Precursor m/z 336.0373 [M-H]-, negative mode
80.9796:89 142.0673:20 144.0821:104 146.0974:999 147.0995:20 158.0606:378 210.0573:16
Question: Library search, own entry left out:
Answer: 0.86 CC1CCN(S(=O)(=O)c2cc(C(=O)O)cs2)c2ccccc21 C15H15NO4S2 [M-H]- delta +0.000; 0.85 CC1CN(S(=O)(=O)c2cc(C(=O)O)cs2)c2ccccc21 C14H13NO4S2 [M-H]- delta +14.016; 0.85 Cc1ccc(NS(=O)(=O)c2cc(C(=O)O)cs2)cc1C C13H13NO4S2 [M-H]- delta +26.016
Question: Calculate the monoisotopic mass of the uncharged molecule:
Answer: 337.0442
Question: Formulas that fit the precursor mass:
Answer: C15H15NO4S2 (+1.0 ppm), C15H13ClFN3OS (-1.8 ppm), C9H21Cl2N3O2S2 (-1.9 ppm), C14H10F2N3O3P (+5.3 ppm); 97 CHNOPSFCl formulas within 10 ppm
Question: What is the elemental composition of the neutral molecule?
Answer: C15H15NO4S2
Question: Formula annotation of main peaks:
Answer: 146.0974 C10H12N-; 144.0821 C10H10N-; 80.9796 C4HS-
Question: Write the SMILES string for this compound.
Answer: Cc1ccc2c(c1)CCCN2S(=O)(=O)c1cc(C(=O)O)cs1
Question: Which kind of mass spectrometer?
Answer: Bruker timsTOF Pro 2
Question: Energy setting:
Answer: 40 eV
Question: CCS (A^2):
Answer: 185.1
